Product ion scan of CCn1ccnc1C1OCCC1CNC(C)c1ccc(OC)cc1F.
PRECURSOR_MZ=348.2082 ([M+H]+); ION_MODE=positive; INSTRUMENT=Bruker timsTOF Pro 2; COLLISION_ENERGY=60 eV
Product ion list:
103.055	100
153.071	85
138.048	49
77.039	33
133.066	20
118.042	17
109.045	15
121.076	15
CCS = 183.1
